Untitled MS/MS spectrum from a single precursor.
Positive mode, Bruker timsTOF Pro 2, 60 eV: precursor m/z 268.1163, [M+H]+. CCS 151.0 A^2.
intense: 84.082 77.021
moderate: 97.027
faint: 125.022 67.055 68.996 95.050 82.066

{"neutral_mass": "267.1082", "fragments": "125.022 C4H4F3O+, 97.027 C3H4F3+, 84.082 C5H10N+, 77.021 C3H3F2+, 67.055 C5H7+", "formula": "C11H16F3NO3", "smiles": "COC(=O)C1(NC(=O)CCC(F)(F)F)CCCC1"}
